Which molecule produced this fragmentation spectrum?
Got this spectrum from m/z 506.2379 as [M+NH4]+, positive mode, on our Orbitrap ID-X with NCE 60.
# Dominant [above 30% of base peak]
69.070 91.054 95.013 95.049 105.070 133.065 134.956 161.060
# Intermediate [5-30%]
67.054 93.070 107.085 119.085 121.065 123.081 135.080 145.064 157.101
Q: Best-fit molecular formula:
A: C26H32O9
Q: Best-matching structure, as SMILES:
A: C12(C)C(=O)CC3C(C)(C)OC(=O)CC(O)C3(C)C1C(O)CC1(C)C(c3ccoc3)OC(=O)C3OC312
